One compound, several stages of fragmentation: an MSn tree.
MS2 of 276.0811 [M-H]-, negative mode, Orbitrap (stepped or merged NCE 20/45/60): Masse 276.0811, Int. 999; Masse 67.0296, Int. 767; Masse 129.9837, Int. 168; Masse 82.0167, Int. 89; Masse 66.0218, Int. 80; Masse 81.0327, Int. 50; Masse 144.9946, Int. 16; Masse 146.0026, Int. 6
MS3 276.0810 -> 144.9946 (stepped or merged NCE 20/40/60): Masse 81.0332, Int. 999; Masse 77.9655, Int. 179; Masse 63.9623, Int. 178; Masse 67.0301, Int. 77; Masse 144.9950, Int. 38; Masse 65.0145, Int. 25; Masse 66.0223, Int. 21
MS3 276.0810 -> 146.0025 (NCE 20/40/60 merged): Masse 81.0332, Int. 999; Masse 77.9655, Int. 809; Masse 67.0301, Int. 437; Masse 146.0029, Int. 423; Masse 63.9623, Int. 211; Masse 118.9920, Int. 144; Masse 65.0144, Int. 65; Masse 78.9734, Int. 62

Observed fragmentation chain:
C13H14N3O2S- -(C10H11)-> C3H3N3O2S-
C13H14N3O2S- -(C10H10)-> C3H4N3O2S-
What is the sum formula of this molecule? C13H15N3O2S. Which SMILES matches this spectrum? O=S(=O)(NC1CCCc2ccccc21)c1cn[nH]c1.
